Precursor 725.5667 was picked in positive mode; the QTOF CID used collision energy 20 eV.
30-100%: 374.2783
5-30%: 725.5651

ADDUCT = [2M+Na]+
FORMULA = C20H37N3O2
RDBE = 4
